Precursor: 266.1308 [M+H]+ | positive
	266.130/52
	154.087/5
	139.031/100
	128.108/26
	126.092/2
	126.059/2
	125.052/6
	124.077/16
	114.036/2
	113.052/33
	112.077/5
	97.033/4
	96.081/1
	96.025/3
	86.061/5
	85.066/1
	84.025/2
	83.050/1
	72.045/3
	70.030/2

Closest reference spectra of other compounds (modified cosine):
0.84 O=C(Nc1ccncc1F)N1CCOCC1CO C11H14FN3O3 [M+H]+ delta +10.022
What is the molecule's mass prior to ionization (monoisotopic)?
265.1227
Which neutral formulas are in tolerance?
C13H16FN3O2 (+3.3 ppm), C8H17ClFN7 (+6.5 ppm), C16H15N3O (+7.6 ppm); 11 CHNOPSFCl formulas within 10 ppm
From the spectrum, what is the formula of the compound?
C13H16FN3O2
Composition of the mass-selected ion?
C13H17FN3O2+
rdbe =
7
In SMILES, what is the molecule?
C1OCCN(C(=O)Nc2ccncc2F)C1C1CC1
Instrument:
Bruker timsTOF Pro 2
CE:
stepped 20/40/60 eV
Collision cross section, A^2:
162.7
